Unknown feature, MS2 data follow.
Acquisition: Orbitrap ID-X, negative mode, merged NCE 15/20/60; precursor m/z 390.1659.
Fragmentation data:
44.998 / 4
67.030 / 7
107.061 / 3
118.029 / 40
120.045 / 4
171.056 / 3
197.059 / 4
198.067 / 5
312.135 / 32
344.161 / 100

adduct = [M+HCOO]-
formula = C18H23N3O4
groups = ester, amide, phenol, methoxy, benzene ring, pyrazole
smiles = CCC(CC)n1nccc1C(=O)NC(C(=O)OC)c1cccc(O)c1
